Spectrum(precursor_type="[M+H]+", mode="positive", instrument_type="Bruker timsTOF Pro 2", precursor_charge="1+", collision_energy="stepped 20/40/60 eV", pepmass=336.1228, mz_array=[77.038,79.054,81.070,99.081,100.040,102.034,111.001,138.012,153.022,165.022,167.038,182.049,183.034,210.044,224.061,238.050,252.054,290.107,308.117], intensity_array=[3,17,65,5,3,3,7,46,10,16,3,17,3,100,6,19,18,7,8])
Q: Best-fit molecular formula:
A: C15H18ClN5O2
Q: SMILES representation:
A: C1(C)(C)CC(NC(=O)Cn2nnc(-c3ccc(Cl)cc3)n2)CO1
